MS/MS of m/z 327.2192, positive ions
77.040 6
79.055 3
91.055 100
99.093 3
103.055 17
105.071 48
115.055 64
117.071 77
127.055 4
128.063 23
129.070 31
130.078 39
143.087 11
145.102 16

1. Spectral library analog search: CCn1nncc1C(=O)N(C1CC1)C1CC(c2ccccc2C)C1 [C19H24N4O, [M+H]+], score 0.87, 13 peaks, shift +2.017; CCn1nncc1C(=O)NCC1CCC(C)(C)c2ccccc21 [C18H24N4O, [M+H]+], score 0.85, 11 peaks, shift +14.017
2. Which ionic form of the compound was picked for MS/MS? [M+H]+
3. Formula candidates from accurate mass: C18H31ClN2O (-1.7 ppm), C13H28F2N4O3 (-3.1 ppm), C19H26N4O (+3.9 ppm), C14H32FN2O3P (-4.7 ppm), C12H23FN10 (+8.6 ppm); 19 CHNOPSFCl formulas within 10 ppm
4. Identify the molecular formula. C19H26N4O
5. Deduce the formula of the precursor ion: C19H27N4O+
6. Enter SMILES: c1ccccc1C1CC1(C)CN1CCN(C)C(c2nc(C)no2)C1
7. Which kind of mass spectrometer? Bruker timsTOF Pro 2
8. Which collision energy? 60 eV
9. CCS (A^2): 178.4
